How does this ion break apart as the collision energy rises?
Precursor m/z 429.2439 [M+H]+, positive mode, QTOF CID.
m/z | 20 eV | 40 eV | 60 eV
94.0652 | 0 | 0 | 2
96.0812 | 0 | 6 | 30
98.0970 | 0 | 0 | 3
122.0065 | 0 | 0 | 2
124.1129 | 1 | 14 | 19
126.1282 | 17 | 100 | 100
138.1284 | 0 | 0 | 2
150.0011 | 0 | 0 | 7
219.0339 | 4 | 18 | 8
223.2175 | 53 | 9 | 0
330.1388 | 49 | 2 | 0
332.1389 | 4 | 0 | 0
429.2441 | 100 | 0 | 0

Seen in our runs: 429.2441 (C22H33N6OS+) tops the low-energy scan, 126.1282 (C8H16N+) tops the high-energy scan.
- What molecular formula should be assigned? C22H32N6OS
- Tentative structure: CCN(CCC1CCN(Cc2nnc3n(C)c(=O)c4sccc4n23)CC1)CC1CC1
